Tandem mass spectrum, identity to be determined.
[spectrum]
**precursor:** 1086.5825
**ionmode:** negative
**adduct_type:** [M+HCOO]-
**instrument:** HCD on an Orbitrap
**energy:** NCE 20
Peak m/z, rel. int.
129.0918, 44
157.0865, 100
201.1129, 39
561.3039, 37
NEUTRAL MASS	1041.5872
PRECURSOR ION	C54H88NO21-
FORMULA	C53H87NO19
NP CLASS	Polyketides; Macrolides; Tylosins
GROUPS	ester; lactone; ketone; aldehyde; alcohol; methoxy; tertiary amine
SMILES	CCC1OC(=O)CC(OC(C)=O)C(C)C(OC2OC(C)C(OC3CC(C)(O)C(OC(=O)CC(C)C)C(C)O3)C(N(C)C)C2O)C(CC=O)CC(C)C(=O)C=CC(C)=CC1COC1OC(C)C(O)C(OC)C1OC
NAME	Tylvalosin
REPORTED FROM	Streptomyces thermotolerans
